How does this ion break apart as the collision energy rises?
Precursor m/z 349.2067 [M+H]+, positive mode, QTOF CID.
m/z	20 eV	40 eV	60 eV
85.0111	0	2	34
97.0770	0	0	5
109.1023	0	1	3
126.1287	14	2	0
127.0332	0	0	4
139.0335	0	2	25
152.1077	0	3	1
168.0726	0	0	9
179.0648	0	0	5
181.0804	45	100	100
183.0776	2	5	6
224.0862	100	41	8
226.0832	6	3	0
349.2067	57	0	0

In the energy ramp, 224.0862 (C10H14N3OS+) starts as the base peak and 181.0804 (C9H13N2S+) ends as it.
fragments	224.0862 C10H14N3OS+, 181.0804 C9H13N2S+, 139.0335 C6H7N2S+, 126.1287 C8H16N+
formula	C18H28N4OS
smiles	O=C(NCCc1csc(N2CCCC2)n1)N1CCC2CCCCC21
name	N-{2-[2-(pyrrolidin-1-yl)-1,3-thiazol-4-yl]ethyl}-octahydro-1H-indole-1-carboxamide
